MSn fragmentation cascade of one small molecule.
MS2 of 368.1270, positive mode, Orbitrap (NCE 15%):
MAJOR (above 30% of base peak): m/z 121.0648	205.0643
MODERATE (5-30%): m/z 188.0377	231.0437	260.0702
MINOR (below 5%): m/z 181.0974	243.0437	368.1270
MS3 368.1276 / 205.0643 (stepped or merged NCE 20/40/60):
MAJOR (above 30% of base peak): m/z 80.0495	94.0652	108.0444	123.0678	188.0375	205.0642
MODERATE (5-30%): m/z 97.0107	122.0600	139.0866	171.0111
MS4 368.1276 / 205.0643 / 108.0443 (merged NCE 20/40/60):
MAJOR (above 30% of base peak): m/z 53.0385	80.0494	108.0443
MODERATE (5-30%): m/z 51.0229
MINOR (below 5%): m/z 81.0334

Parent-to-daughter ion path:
C16H22N3O5S+, minus C9H9NO2 gives C7H13N2O3S+, minus CH7NO2S gives C6H6NO+
{"adduct": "[M+H]+", "formula": "C16H21N3O5S", "smiles": "COc1ccc(CNC(=O)N2CC3(C2)C(C(N)=O)CCS3(=O)=O)cc1"}
